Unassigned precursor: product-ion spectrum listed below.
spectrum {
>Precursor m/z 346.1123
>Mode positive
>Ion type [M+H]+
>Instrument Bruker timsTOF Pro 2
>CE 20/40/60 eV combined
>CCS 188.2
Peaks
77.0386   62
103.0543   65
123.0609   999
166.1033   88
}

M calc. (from [M+H]+): 346.1123 - 1.0073 = 345.1050 Da
Taking C18H17ClFN3O from the 71 candidates at 10 ppm (+1.8 ppm error, RDBE 11).
Assign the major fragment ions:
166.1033 C10H13FN+, loss of C8H5ClN2O
123.0609 C8H8F+, loss of C10H10ClN3O
103.0543 C8H7+, loss of C10H11ClFN3O
77.0386 C6H5+, loss of C12H13ClFN3O; phenyl
Pretty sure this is Cc1cc(CNC(C)c2noc(-c3ccc(Cl)cc3)n2)ccc1F - formula checks out as C18H17ClFN3O.
